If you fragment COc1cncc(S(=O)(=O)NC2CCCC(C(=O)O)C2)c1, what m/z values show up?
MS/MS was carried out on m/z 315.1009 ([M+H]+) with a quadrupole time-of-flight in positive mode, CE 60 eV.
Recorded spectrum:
(109.0526,100); (189.0333,19); (108.0453,13);
(80.0496,11); (126.0555,11); (78.0340,7);
(111.0323,7); (81.0703,6)
